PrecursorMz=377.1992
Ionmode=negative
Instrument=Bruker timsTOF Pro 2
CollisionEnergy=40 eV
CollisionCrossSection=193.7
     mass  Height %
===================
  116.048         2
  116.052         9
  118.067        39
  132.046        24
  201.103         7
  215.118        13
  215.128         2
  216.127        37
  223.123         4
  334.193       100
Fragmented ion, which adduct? [M-H]-
Formula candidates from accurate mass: C15H31F4N2O2P (+1.5 ppm), C22H26N4O2 (+2.4 ppm), C27H26N2 (-8.3 ppm), C16H31FN4O3S (-9.6 ppm); 52 CHNOPSFCl formulas within 10 ppm
State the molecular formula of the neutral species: C22H26N4O2
Major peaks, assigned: 334.193 C21H24N3O-; 216.127 C13H16N2O-; 118.067 C8H8N-
Groups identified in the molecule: amide, aniline nitrogen, urea, benzene ring, piperidine
Known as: N4-{2-[(2,3-dihydro-1H-indol-1-yl)methyl]phenyl}piperidine-1,4-dicarboxamide
SMILES: NC(=O)N1CCC(C(=O)Nc2ccccc2CN2CCc3ccccc32)CC1
